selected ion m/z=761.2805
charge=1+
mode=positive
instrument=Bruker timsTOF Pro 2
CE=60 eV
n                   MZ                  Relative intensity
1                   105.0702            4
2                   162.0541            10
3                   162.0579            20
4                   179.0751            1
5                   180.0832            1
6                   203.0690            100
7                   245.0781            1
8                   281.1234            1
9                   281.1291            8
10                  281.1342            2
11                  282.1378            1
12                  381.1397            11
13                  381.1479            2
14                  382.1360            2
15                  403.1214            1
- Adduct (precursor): [2M+H]+
- So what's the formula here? C19H19F3N2O3
- Functional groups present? amide, benzene ring, trifluoromethyl
- Deduced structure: CC(=O)Nc1ccc(C(=O)NCc2ccc(COCC(F)(F)F)cc2)cc1
- Record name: 4-acetamido-N-({4-[(2,2,2-trifluoroethoxy)methyl]phenyl}methyl)benzamide
